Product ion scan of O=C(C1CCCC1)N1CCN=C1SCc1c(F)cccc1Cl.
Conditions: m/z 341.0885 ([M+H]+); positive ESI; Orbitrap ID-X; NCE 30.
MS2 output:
{69.070, 56} C5H9+
{143.006, 188} C7H5ClF+
{199.978, 34}
{245.031, 999} C10H11ClFN2S+
